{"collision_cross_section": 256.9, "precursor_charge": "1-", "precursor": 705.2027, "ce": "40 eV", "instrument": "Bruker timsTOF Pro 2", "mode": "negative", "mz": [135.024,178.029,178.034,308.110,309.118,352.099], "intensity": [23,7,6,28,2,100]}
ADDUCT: [2M-H]-
FORMULA: C20H16FNO4
FRAGMENTS: 352.099 C20H15FNO4-
SMILES: O=C(O)C1CN(C(=O)c2cc3cccc(F)c3o2)CC1c1ccccc1
